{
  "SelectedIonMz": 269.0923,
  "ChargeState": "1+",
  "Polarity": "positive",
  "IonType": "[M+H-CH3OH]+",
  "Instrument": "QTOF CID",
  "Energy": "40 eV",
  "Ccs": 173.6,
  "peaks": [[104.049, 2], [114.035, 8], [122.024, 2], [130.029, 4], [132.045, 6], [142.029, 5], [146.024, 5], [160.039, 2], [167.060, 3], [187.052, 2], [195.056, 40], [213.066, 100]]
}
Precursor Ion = C15H13N2O3+
Neutral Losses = C3H6O2 (C3H6O2 (methyl acetate or propionic acid)) to 195.056
Formula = C16H16N2O4
Rdbe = 10
Groups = ester; amide; methoxy; benzene ring
Smiles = COC(=O)c1ccccc1NC(=O)c1coc(C2CCC2)n1
